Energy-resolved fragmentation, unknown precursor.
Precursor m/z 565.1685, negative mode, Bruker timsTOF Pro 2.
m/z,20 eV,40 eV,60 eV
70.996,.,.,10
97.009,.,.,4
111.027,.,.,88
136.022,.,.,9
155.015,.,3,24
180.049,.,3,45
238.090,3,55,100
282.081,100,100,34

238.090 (C12H16NO2S-) becomes the base peak at high energy, while 282.081 (C13H16NO4S-) holds that role at low energy.
Adduct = [2M-H]-
Fragments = 282.081 C13H16NO4S-; 238.090 C12H16NO2S-; 180.049 C9H10NOS-; 111.027 C6H7S-
Formula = C13H17NO4S
Smiles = Cc1scc(C(=O)N2CCOCC2CC(=O)O)c1C
